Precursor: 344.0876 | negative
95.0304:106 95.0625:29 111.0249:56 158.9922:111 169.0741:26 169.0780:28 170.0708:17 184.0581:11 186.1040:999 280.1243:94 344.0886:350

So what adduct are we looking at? [M-H]-
Candidate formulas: C17H16FN3O2S (+0.4 ppm), C12H19F4N3S2 (-2.2 ppm), C16H15N3O6 (-3.5 ppm), C17H19N3OS2 (-6.0 ppm), C10H16F4N5O2P (-8.4 ppm); 80 CHNOPSFCl formulas within 10 ppm
Anyone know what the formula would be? C17H16FN3O2S
Determine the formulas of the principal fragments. 186.1040 C11H12N3-, 158.9922 C6H4FO2S-, 95.0304 C6H4F-
Propose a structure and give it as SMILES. Cc1cc(C)n(-c2ccccc2NS(=O)(=O)c2cccc(F)c2)n1
Library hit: N-[2-(3,5-dimethyl-1H-pyrazol-1-yl)phenyl]-3-fluorobenzene-1-sulfonamide
MS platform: Bruker timsTOF Pro 2
Collision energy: 40 eV
Collision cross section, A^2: 176.2
